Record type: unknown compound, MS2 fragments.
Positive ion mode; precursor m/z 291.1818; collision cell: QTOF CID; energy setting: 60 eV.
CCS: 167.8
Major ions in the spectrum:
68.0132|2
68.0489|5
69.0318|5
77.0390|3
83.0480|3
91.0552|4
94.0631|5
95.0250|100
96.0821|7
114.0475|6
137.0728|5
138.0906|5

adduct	[M+H-H2O]+
formula	C15H24N4O3
groups	amide, alcohol, piperidine, imidazole
smiles	CNC(=O)CC1(O)CCCN(C(=O)c2cn(C(C)C)cn2)C1
name	2-{3-hydroxy-1-[1-(propan-2-yl)-1H-imidazole-4-carbonyl]piperidin-3-yl}-N-methylacetamide
